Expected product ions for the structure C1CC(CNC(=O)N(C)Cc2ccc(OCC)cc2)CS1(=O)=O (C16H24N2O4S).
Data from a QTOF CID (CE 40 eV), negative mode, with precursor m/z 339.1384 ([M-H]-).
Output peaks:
mz,intensity,formula
63.962,999,O2S-
64.971,456,HO2S-
110.062,173,C6H8NO-
120.045,86,
121.065,831,C8H9O-
Ion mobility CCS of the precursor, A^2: 187.2
